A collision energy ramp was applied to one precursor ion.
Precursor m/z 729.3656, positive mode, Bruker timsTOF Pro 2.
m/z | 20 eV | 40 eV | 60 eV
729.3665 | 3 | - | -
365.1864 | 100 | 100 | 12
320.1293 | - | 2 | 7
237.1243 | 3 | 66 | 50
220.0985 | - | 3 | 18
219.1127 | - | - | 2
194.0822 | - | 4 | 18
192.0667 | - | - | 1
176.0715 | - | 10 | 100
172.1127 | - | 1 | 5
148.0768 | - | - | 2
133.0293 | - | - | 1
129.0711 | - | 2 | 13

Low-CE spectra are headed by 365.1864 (C22H25N2O3+); high-CE spectra are headed by 176.0715 (C10H10NO2+).
{"adduct": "[2M+H]+", "fragments": "365.1864 C22H25N2O3+; 237.1243 C12H17N2O3+; 220.0985 C12H14NO3+; 176.0715 C10H10NO2+; 129.0711 C10H9+", "formula": "C22H24N2O3", "smiles": "CN(C)C(=O)c1cccc(C(=O)N2CCOC3(CCc4ccccc43)C2)c1"}
